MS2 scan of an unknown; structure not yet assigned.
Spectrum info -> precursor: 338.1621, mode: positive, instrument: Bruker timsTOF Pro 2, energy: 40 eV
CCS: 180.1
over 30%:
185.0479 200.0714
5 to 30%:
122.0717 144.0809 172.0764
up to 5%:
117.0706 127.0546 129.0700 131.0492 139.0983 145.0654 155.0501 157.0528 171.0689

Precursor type [M+H]+; M(neutral) = 338.1621 - 1.0073 = 337.1548 Da.
Of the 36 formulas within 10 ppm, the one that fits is C18H19N5O2 (+2.8 ppm, RDBE 12).
With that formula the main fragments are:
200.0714 C12H10NO2+, loss of C6H10N4
172.0764 C11H10NO+, loss of C7H10N4O
155.0501 C11H7O+, loss of C7H13N5O
144.0809 C10H10N+, loss of C8H10N4O2
122.0717 C6H8N3+, loss of C12H12N2O2
Explained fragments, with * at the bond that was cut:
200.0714 *C(=O)c1c[nH]cc1-c1ccccc1OC
172.0764 *c1c[nH]cc1-c1ccccc1OC
144.0809 *c1ccccc1-c1c[nH]cc1*
122.0717 *CCNc1ncccn1
Conclusion: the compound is COc1ccccc1-c1c[nH]cc1C(=O)NCCNc1ncccn1, formula C18H19N5O2.
